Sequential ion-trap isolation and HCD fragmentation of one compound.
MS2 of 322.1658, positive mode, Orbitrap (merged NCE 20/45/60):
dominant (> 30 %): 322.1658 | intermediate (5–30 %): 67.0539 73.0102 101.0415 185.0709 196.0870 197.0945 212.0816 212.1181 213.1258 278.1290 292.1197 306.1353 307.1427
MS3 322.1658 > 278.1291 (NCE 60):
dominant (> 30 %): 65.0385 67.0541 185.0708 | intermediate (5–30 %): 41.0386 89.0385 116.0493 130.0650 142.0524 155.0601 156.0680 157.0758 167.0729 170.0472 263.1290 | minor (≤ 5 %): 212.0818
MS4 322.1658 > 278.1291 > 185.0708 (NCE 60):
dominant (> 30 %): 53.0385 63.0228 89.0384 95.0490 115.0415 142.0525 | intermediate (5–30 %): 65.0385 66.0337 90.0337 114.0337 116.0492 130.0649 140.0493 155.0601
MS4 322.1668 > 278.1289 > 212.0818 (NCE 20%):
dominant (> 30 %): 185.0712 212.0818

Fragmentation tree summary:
C18H20N5O+ -(CH4N2)-> C17H16N3O+ -(C6H7N)-> C11H9N2O+
C18H20N5O+ -(CH4N2)-> C17H16N3O+ -(C5H6)-> C12H10N3O+
- Adduct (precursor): [M+H]+
- Which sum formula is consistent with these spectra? C18H19N5O
- Annotated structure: Cc1ccc(Oc2ccc(Nc3cc(C(C)C)ncn3)cc2)nn1
